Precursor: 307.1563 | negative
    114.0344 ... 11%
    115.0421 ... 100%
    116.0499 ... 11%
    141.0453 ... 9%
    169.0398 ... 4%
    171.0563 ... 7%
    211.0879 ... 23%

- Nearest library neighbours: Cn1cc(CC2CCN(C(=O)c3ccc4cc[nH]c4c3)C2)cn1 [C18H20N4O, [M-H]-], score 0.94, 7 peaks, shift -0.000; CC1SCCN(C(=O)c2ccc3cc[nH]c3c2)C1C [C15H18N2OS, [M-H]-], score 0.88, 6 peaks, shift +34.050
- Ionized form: [M-H]-
- Which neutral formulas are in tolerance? C18H20N4O (-0.4 ppm), C8H18F2N10O (+0.9 ppm), C10H22ClFN8 (-1.4 ppm), C18H25FOS (+8.3 ppm); 23 CHNOPSFCl formulas within 10 ppm
- Which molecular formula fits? C18H20N4O
- What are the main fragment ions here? 211.0879 C13H11N2O-; 141.0453 C9H5N2-; 116.0499 C8H6N-; 115.0421 C8H5N-; 114.0344 C8H4N-
- What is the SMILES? Cn1cc(CC2CCN(C(=O)c3cccc4[nH]ccc34)C2)cn1
- Instrument: Bruker timsTOF Pro 2
- Energy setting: 60 eV
- CCS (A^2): 170.0
